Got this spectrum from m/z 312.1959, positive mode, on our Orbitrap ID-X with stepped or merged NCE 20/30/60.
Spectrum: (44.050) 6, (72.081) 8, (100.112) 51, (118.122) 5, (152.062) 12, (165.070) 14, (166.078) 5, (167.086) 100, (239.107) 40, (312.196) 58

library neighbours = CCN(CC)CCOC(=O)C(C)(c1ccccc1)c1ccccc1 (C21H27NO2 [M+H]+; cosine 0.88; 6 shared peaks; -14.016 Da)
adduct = [M+H]+
formula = C20H25NO2
precursor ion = C20H26NO2+
neutral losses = C4H11N (diethylamine) to 239.107
groups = ester, tertiary amine, benzene ring
smiles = CCN(CC)CCOC(=O)C(c1ccccc1)c1ccccc1
name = adiphenine
